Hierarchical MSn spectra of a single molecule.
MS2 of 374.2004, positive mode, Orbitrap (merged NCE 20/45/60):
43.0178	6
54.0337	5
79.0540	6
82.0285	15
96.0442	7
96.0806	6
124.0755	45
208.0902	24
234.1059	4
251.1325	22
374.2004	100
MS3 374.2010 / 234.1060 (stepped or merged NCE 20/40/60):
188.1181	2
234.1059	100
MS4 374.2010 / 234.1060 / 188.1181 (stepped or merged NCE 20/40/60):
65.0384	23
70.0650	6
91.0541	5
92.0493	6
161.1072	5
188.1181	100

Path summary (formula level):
C19H28N5OS+, minus C7H12N2O gives C12H16N3S+, minus CH2S gives C11H14N3+
{"adduct": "[M+H]+", "formula": "C19H27N5OS", "smiles": "CSc1nc(C2CC2)cc(N2CCN(Cc3ncoc3C(C)C)CC2)n1"}
